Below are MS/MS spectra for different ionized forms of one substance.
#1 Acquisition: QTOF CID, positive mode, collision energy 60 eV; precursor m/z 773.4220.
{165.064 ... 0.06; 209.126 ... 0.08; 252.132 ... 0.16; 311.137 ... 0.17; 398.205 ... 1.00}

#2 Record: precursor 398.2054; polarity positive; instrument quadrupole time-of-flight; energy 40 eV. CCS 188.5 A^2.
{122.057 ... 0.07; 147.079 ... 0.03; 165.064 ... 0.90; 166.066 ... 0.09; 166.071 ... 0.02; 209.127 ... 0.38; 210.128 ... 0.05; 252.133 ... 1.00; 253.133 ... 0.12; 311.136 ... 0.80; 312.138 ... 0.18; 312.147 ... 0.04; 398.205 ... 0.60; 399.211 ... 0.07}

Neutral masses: 375.2164 from 773.4220 as [2M+Na]+, 375.2162 from 398.2054 as [M+Na]+.
Formula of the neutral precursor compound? C20H29N3O4. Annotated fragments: from the [2M+Na]+ precursor, 398.205 C20H29N3NaO4+, 311.137 C16H20N2NaO3+, 252.132 C10H19N3NaO3+, 209.126 C9H18N2NaO2+, 165.064 C6H10N2NaO2+. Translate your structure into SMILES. C1CCC(O)(CC(=O)N(C)C)CN1C(=O)NC1COc2c1ccc(C)c2C. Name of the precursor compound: N-(6,7-dimethyl-2,3-dihydro-1-benzofuran-3-yl)-3-[(dimethylcarbamoyl)methyl]-3-hydroxypiperidine-1-carboxamide.
